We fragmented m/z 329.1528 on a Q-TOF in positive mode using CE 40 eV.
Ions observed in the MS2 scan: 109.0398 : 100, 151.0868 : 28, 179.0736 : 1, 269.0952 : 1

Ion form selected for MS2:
[M+H]+
Formula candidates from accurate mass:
C18H21ClN4 (+0.1 ppm), C16H17FN6O (+2.2 ppm), C11H23F2N4O3P (-6.3 ppm); 50 CHNOPSFCl formulas within 10 ppm
Formula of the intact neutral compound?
C16H17FN6O
Peak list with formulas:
151.0868 C8H11N2O+; 109.0398 C5H5N2O+
Which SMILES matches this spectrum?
Cc1cc(C(=O)Nc2ccc(F)c(-c3nc[nH]n3)c2)nn1C(C)C
